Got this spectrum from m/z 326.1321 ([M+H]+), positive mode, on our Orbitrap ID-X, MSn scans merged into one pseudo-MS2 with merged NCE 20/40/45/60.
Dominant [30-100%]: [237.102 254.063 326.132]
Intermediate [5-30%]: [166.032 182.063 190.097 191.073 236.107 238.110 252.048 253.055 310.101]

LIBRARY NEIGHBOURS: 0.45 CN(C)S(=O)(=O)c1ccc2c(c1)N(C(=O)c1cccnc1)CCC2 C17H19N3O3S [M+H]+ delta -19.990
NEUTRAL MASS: 325.1249
FORMULA: C18H19N3OS
FRAGMENTS: 310.101 C17H16N3OS+
SMILES: CNc1nc(-c2ccccc2)c(-c2ncc(C)c(OC)c2C)s1
NAME: N-[5-(4-methoxy-3,5-dimethyl-2-pyridinyl)-4-phenyl-1,3-thiazol-2-yl]-N-methylamine
